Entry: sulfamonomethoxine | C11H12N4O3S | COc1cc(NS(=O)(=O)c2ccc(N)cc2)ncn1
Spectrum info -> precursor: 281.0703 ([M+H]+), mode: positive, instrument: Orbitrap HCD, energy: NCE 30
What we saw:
92.0493; 41 [C6H6N+] / 93.0571; 2 [C6H7N+] / 108.0443; 50 / 110.0599; 3 / 126.0661; 42 [C5H8N3O+] / 156.0112; 100 [C6H6NO2S+] / 174.0663; 4 / 188.0125; 8 [C5H6N3O3S+] / 215.0927; 26 / 281.0704; 10 [C11H13N4O3S+]
